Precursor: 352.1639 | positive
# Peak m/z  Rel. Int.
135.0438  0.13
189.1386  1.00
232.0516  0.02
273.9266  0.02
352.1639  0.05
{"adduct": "[M+H]+", "formula": "C18H20F3N3O", "precursor_ion": "C18H21F3N3O+", "fragments": "189.1386 C12H17N2+", "smiles": "FC(F)(F)c1cccc(OCC2CCN(Cc3ccccn3)CC2)n1", "instrument": "Orbitrap ID-X", "collision_energy": "NCE 30%"}
